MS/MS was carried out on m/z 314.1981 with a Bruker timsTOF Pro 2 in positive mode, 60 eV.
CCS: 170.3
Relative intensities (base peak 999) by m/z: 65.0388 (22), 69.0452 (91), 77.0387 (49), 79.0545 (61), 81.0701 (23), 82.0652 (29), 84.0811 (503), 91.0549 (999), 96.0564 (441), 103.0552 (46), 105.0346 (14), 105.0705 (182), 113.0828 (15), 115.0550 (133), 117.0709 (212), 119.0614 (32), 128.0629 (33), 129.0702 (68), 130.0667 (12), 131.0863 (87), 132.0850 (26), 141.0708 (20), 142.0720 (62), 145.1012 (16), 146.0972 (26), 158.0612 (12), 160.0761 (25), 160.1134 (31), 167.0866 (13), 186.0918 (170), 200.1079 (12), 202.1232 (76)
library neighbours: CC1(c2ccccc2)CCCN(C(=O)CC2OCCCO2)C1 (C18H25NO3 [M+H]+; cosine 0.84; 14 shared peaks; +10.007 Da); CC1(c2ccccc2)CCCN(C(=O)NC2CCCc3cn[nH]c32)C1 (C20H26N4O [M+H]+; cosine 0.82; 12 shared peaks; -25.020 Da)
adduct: [M+H]+
formula: C17H23N5O
precursor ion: C17H24N5O+
groups: urea, benzene ring, pyrrolidine
smiles: Cn1cnc(CNC(=O)N2CCCC2(C)Cc2ccccc2)n1
